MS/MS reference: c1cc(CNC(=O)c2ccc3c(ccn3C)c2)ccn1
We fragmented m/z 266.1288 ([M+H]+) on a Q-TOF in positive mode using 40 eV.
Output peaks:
Dominant [> 30 %]: 158.0603	130.0655 | Intermediate [5–30 %]: 107.0608	103.0547 | Minor [≤ 5 %]: 132.0808	128.0499	77.0392
